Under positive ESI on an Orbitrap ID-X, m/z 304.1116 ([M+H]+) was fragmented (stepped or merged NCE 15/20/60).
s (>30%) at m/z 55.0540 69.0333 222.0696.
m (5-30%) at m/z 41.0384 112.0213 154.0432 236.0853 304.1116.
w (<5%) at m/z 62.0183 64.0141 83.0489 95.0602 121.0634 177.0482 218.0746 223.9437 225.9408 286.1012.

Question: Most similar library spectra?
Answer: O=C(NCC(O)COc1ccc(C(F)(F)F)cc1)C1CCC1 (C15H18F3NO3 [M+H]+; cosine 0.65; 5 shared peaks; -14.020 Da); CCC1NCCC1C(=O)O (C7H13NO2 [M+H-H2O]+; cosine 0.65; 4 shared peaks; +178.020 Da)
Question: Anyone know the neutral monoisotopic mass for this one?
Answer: 303.1041
Question: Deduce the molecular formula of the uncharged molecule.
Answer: C15H17N3O2S
Question: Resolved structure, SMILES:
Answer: Cc1sc(-c2nnc(C3CC3)o2)cc1NC(=O)C1CCC1
Question: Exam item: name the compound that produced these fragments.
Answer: N-[5-(5-CYCLOPROPYL-1,3,4-OXADIAZOL-2-YL)-2-METHYLTHIOPHEN-3-YL]CYCLOBUTANECARBOXAMIDE
